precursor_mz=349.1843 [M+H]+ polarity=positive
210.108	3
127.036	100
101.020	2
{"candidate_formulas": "C16H27F2N2O2P (-2.3 ppm), C18H22F2N4O (+2.5 ppm), C8H23F3N10S (-2.8 ppm), C12H24N6O6 (+3.7 ppm), C15H29ClN4OS (+5.6 ppm); 42 CHNOPSFCl formulas within 10 ppm", "formula": "C18H22F2N4O", "fragments": "210.108 C12H14F2N+; 127.036 C7H5F2+", "groups": "amide, tertiary amine, benzene ring, piperidine, imidazole, aryl fluoride", "smiles": "CC(C(=O)NC1CCCN(Cc2c(F)cccc2F)C1)n1ccnc1", "instrument": "Bruker timsTOF Pro 2", "collision_energy": "60 eV", "ccs": "184.6"}
